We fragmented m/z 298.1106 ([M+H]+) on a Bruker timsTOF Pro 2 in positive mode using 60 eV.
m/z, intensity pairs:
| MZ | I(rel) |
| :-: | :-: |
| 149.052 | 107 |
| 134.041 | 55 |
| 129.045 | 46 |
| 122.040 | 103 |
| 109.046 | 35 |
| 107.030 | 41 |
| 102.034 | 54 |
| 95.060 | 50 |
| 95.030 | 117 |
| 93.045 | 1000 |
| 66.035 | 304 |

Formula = C15H12FN5O
Smiles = Cc1cnc(C(=O)Nc2cnn(-c3ccccc3F)c2)cn1
